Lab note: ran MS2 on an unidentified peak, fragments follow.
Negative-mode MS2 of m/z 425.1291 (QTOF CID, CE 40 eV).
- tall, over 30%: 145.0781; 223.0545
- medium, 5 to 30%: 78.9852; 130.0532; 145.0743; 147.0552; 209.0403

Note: [M-H]- assumed; M = 425.1291 + 1.0073 = 426.1364 Da.
Formula: C21H22N4O4S, +0.5 ppm, RDBE 13 (one of 225 candidates at 10 ppm).
Main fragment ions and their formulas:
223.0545 C10H11N2O2S-, loss of C11H10N2O2
145.0781 C9H9N2-, loss of C12H12N2O4S
78.9852 CH3O2S-, loss of C20H18N4O2
Portions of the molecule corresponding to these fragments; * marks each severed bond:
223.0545 *Cn1c(CS(C)(=O)=O)nc2ccccc21
145.0781 *Cc1nc2ccccc2n1C*
78.9852 *S(C)(=O)=O
Result: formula C21H22N4O4S, SMILES CS(=O)(=O)Cc1nc2ccccc2n1CC(=O)NC1CC(=O)N(c2ccccc2)C1
